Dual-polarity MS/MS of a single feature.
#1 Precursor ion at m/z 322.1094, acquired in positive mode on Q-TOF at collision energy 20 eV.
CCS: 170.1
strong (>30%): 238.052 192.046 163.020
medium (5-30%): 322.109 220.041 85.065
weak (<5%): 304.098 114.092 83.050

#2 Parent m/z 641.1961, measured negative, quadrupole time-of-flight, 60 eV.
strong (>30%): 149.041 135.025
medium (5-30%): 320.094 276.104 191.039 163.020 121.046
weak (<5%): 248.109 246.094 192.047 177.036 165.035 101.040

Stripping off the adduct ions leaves 321.1021 from 322.1094 as [M+H]+; 321.1017 from 641.1961 as [2M-H]-.
1. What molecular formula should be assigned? C16H16FNO5
2. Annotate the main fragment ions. from the [2M-H]- precursor, 320.094 C16H15FNO5-, 276.104 C15H15FNO3-, 163.020 C9H4FO2-, 135.025 C8H4FO-, 121.046 C8H6F-
3. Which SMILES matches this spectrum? O=C(O)CN(C(=O)c1cc2cc(F)ccc2o1)C1CCOCC1
